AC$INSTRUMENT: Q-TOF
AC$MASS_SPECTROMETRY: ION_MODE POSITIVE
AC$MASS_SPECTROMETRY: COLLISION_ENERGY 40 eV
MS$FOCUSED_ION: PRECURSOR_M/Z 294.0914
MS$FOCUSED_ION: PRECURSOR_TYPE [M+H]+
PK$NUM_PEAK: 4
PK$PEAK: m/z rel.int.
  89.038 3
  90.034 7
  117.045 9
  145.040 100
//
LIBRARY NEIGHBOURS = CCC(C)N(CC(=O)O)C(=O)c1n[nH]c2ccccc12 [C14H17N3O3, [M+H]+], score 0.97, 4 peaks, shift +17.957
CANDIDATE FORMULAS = C8H18F2NO6P (+0.5 ppm), C13H15N3O3S (+2.4 ppm), C12H18Cl2FN3 (-7.0 ppm); 42 CHNOPSFCl formulas within 10 ppm
FORMULA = C13H15N3O3S
SMILES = CC1CN(C(=O)c2n[nH]c3ccccc23)CCS1(=O)=O
